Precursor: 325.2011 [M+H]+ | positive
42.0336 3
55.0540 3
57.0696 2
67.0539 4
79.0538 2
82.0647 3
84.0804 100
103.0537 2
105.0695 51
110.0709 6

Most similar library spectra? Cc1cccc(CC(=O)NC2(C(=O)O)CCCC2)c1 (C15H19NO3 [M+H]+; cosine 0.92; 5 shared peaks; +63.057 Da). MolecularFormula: C19H24N4O. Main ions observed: 110.0709 C5H8N3+; 105.0695 C8H9+; 84.0804 C5H10N+. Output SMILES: N1(C(=O)C(C)c2ccccc2)CC(C)C(n2cc(C=CC)nn2)C1. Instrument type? Orbitrap ID-X. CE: NCE 60%.
